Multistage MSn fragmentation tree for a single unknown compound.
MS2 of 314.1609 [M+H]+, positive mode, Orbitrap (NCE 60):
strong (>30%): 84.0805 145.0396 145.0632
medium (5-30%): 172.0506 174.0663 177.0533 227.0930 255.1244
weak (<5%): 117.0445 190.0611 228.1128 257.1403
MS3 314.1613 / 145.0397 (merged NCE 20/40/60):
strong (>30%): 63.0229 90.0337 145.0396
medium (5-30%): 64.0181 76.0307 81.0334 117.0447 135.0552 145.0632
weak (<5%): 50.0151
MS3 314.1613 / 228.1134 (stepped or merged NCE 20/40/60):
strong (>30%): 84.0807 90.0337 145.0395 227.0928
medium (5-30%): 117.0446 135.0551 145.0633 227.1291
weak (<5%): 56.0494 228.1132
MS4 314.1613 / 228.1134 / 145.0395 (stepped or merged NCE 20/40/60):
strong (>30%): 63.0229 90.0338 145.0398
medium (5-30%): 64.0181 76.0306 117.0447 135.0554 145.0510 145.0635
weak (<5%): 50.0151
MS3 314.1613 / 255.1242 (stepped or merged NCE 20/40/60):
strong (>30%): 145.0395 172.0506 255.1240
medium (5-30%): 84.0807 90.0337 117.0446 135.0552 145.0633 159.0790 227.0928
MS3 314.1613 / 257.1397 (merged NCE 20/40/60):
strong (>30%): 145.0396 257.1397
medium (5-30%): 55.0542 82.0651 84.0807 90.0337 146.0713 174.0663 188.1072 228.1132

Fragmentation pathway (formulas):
C16H20N5O2+, minus C3H6N2O gives C13H14N3O+
C16H20N5O2+, minus C2H5NO gives C14H15N4O+
C16H20N5O2+, minus C2H3NO gives C14H17N4O+
{"formula": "C16H19N5O2", "smiles": "CNC(=O)C1CCCCN1C(=O)c1ccc(-n2cnnc2)cc1"}
